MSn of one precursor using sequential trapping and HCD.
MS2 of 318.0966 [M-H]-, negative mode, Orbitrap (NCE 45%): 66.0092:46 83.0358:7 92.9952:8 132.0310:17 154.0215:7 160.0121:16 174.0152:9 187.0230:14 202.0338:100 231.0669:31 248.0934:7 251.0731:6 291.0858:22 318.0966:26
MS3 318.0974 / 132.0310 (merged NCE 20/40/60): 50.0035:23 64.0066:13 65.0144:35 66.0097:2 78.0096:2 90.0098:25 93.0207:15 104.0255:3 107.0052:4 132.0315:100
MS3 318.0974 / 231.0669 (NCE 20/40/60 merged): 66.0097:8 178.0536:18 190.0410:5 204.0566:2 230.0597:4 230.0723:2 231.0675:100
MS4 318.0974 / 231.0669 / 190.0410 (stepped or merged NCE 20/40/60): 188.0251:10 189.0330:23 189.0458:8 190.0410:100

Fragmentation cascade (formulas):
C15H11F3N5-, minus C10H9F3 gives C5H2N5-
C15H11F3N5-, minus CH4F3N gives C14H7N4-, minus C2H3N gives C12H4N3-
Formula	C15H12F3N5
Smiles	FC(F)(F)c1cc(NCC2Cc3ccccc32)n2ncnc2n1
